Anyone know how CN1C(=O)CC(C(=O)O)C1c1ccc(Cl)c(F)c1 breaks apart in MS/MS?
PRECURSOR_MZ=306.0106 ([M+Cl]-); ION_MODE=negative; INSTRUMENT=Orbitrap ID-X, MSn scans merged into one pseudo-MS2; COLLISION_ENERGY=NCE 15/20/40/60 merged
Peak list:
<5%	128.9911 [C6H3ClF-]	190.0670 [C11H9FNO-]
5-30%	198.0123 [C9H6ClFNO-]	226.0435 [C11H10ClFNO-]
>30%	169.0221 [C9H7ClF-]	270.0330 [C12H10ClFNO3-]
